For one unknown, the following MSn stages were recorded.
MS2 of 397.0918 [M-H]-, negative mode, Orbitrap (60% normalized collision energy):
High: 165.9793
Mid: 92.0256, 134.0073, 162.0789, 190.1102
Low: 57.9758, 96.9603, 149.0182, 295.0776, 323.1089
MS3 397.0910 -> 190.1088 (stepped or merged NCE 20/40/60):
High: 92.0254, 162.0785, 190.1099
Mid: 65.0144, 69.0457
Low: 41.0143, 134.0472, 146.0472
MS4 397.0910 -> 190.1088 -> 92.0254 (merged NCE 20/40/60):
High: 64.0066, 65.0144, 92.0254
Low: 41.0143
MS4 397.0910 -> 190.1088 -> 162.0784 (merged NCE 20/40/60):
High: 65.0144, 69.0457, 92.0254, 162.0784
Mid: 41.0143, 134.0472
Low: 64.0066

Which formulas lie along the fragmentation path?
C18H17N6OS2- -(C9H5NOS2)-> C9H12N5- -(C2H4)-> C7H8N5-
1. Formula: C18H18N6OS2
2. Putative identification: 2-(1,3-benzothiazol-2-ylsulfanyl)-N-[5-cyano-2-(diethylamino)-4-pyrimidinyl]acetamide
3. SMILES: CCN(CC)c1ncc(C#N)c(NC(=O)CSc2nc3ccccc3s2)n1
